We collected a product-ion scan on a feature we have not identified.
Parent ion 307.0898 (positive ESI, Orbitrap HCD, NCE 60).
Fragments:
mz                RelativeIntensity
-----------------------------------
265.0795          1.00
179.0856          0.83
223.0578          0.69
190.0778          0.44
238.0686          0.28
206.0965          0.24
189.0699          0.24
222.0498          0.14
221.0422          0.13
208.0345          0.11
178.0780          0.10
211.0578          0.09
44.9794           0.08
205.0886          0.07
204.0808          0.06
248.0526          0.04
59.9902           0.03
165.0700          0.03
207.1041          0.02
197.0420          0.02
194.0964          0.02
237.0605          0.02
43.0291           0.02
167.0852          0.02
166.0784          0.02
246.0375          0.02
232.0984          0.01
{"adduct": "[M+H]+", "neutral_mass": "306.0827", "precursor_ion": "C18H15N2OS+", "formula": "C18H14N2OS", "smiles": "CC(=O)Nc1nc(-c2ccc3c(c2)Cc2ccccc2-3)cs1"}
